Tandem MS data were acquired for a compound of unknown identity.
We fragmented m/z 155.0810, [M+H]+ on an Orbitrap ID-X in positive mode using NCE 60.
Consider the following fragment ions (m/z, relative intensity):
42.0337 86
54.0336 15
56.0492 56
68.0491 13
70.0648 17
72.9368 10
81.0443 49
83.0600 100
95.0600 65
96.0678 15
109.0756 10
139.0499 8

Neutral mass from [M+H]+: 155.0810 - 1.0073 = 154.0737 Da.
Of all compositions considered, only C7H10N2O2 agrees within 5 ppm (error -3.3 ppm, RDBE 4).
Given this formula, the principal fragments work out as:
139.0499 C6H7N2O2+, loss of CH4
109.0756 C6H9N2+, loss of formic acid (or H2O + CO) (CH2O2)
96.0678 C5H8N2+, loss of C2H3O2
95.0600 C5H7N2+, loss of C2H4O2
83.0600 C4H7N2+, loss of C3H4O2
81.0443 C4H5N2+, loss of C3H6O2
For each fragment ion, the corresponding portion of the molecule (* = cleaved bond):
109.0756 *c1cnn(C)c1CC
83.0600 *c1cnn(C)c1*
81.0443 *c1cnn(C)c1*
This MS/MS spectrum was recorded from CCc1c(C(=O)O)cnn1C, which has the formula C7H10N2O2.
